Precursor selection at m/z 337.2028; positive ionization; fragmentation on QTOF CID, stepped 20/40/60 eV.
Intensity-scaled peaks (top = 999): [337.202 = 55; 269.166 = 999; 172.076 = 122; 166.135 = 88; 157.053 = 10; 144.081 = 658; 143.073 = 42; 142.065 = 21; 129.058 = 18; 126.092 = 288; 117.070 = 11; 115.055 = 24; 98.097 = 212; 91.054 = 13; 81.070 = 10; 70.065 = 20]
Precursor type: [M+H]+. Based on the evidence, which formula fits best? C20H24N4O. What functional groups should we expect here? amide; benzene ring; indole; piperidine; pyrazole. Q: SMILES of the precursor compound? Cc1ccc2c(CC(=O)N3CCCCC3Cn3cccn3)c[nH]c2c1.
